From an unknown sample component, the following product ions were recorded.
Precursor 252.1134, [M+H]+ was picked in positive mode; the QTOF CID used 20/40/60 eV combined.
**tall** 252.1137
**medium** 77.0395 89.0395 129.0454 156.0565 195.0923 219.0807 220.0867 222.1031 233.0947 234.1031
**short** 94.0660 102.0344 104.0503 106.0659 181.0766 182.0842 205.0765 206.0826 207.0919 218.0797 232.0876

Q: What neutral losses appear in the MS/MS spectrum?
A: H2O (water) to 234.1031, CH2O (formaldehyde) to 222.1031
Q: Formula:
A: C15H13N3O
Q: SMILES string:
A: c1ccc2c(Nc3cccc(CO)c3)ncnc2c1
